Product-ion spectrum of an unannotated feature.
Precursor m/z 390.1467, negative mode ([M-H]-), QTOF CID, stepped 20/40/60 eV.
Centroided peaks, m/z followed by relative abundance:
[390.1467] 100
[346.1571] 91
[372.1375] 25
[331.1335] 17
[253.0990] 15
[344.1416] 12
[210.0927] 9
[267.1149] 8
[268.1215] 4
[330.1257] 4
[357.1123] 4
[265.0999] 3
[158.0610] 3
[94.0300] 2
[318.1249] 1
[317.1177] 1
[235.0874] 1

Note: [M-H]- assumed; M = 390.1467 + 1.0073 = 391.1540 Da.
Candidates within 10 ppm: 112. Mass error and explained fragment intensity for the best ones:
C15H21N9O2S +0.2 ppm, 99%
C11H26FN5O7S +0.7 ppm, 98%
C13H23FN7O4P +1.7 ppm, 99%
C22H21N3O4 +2.0 ppm, 99%
Tie-break: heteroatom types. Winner C22H21N3O4 (+2.0 ppm, RDBE 14); runner-up C15H21N9O2S needs more element kinds.
Peak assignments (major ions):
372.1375 C22H18N3O3-, loss of water (H2O)
346.1571 C21H20N3O2-, loss of carbon dioxide (CO2)
344.1416 C21H18N3O2-, loss of formic acid (or H2O + CO) (CH2O2)
268.1215 C16H16N2O2-, loss of C6H4NO2
267.1149 C16H15N2O2-, loss of C6H5NO2
253.0990 C15H13N2O2-, loss of C7H7NO2
210.0927 C14H12NO-, loss of C8H8N2O3
Substructure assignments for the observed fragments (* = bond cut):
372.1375 *C(=O)CCc1c(C)nc(C=Cc2ccc(Oc3cccnc3)c(C)c2)[nH]c1=O
346.1571 *CCc1c(C)nc(C=Cc2ccc(Oc3cccnc3)c(C)c2)[nH]c1=O
344.1416 *CCc1c(C)nc(C=Cc2ccc(Oc3cccnc3)c(C)c2)[nH]c1=O
268.1215 *CCc1c(C)nc(C=Cc2ccc(O*)c(C)c2)[nH]c1=O
The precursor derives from 3-(4-methyl-2-{2-[3-methyl-4-(pyridin-3-yloxy)phenyl]ethenyl}-6-oxo-1,6-dihydropyrimidin-5-yl)propanoic acid (C22H21N3O4), SMILES Cc1cc(C=Cc2nc(C)c(CCC(=O)O)c(=O)[nH]2)ccc1Oc1cccnc1.
FYI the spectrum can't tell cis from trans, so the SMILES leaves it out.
